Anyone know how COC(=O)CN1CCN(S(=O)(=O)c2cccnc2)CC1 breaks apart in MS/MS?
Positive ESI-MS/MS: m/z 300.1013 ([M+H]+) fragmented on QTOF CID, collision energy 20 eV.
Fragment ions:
#M/Z;Abundance;ion
300.1018;1000;C12H18N3O4S+
240.0805;585;C10H14N3O2S+
155.0822;302;C7H11N2O2+
99.0924;252;C5H11N2+
157.0970;112;C7H13N2O2+
158.1041;64;C7H14N2O2+
Ion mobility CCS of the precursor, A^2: 166.8
